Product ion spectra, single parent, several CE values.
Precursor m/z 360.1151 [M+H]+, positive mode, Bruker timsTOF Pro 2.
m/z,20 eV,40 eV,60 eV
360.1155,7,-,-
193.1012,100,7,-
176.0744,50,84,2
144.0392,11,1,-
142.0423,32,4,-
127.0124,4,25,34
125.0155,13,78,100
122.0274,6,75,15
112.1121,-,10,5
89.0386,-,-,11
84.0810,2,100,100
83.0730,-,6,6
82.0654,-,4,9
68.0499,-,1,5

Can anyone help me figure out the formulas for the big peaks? 176.0744 C7H14NO2S+; 142.0423 C7H9ClN+; 125.0155 C7H6Cl+; 122.0274 C3H8NO2S+; 89.0386 C7H5+; 84.0810 C5H10N+
Q: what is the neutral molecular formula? C15H22ClN3O3S
Candidate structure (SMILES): CCS(=O)(=O)N1CCC(NC(=O)NCc2ccccc2Cl)CC1
Identify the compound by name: 1-[(2-chlorophenyl)methyl]-3-[1-(ethanesulfonyl)piperidin-4-yl]urea
